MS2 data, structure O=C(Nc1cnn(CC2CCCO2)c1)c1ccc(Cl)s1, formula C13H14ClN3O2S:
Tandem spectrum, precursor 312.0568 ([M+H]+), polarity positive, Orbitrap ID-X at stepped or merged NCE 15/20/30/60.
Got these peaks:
[
{312.057, 100} (C13H15ClN3O2S+)
{227.999, 8} (C8H7ClN3OS+)
{144.951, 26} (C5H2ClOS+)
{85.065, 19} (C5H9O+)
{67.054, 14} (C5H7+)
{57.070, 5} (C4H9+)
{55.054, 5} (C4H7+)
{43.018, 24} (C2H3O+)
]
